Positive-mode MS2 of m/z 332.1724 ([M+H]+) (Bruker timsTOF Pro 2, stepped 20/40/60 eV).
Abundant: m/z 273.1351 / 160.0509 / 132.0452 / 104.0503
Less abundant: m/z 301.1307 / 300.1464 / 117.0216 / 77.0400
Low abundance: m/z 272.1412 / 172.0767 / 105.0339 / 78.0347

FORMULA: C16H21N5O3
SMILES: CNC(=O)C1(COC)CCCN1C(=O)c1ccc2c(c1)nnn2C
